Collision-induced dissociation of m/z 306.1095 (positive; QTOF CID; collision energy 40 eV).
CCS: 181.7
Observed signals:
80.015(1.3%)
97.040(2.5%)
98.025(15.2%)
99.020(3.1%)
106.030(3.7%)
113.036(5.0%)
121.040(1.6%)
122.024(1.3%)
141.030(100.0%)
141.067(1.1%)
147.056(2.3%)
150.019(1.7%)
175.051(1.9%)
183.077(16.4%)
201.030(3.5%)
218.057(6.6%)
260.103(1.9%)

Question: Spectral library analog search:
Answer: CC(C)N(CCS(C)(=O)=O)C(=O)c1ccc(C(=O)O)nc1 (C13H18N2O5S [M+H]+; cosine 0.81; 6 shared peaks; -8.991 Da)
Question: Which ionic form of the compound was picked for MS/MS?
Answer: [M+H]+
Question: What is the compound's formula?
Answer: C14H15N3O5
Question: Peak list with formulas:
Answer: 218.057 C10H8N3O3+, 201.030 C10H5N2O3+, 183.077 C8H11N2O3+, 141.030 C5H5N2O3+, 113.036 C4H5N2O2+, 106.030 C6H4NO+, 98.025 C4H4NO2+
Question: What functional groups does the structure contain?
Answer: carboxylic acid; amide; imide; pyridine
Question: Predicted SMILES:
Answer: CC(C)N1C(=O)CC(NC(=O)c2ccc(C(=O)O)nc2)C1=O
